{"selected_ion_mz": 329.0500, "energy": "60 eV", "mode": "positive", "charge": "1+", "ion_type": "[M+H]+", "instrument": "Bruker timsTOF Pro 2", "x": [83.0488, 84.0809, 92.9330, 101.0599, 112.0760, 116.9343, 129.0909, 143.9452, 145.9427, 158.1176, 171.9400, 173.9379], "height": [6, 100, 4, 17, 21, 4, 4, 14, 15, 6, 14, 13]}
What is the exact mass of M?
328.0423
Interpret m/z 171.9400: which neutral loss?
C8H15NO2
From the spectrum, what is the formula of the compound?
C13H17BrN2O3
Note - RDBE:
6
Identify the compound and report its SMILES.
c1(C(=O)N2CCCC(C(=O)OCC)C2)cc(Br)c[nH]1
Name:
ethyl 1-(4-bromo-1H-pyrrole-2-carbonyl)piperidine-3-carboxylate
